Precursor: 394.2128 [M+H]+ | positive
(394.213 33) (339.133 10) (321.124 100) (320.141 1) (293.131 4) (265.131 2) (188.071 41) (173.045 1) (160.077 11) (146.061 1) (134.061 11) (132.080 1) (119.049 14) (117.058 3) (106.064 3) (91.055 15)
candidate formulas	C23H27N3O3 (+0.7 ppm), C20H28FN3O4 (-2.2 ppm), C11H27F4N9S (+2.3 ppm), C15H31N5O5S (+2.4 ppm), C19H31F3NO2P (+2.7 ppm); 62 CHNOPSFCl formulas within 10 ppm
formula	C23H27N3O3
smiles	CCC(C)NC(=O)c1cccc(CNC(=O)c2ccc3c(c2)NC(=O)C3(C)C)c1
instrument	Bruker timsTOF Pro 2
collision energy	20/40/60 eV combined
ccs	223.0
